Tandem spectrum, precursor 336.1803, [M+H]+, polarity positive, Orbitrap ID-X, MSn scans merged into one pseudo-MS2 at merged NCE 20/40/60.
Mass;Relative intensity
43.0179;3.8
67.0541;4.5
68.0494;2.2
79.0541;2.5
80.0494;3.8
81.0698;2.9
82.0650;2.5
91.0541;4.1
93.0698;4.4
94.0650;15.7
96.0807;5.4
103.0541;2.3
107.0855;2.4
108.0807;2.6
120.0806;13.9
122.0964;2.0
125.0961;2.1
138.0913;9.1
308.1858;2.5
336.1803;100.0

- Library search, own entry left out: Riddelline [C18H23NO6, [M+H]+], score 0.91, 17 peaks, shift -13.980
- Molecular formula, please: C18H25NO5
- What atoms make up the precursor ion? C18H26NO5+
- State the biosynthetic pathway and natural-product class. Alkaloids; Ornithine alkaloids
- Translate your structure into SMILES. CC=C1CC(C)C(C)(O)C(=O)OCC2=CCN3CCC(OC1=O)C23
- Identity: Senecionine
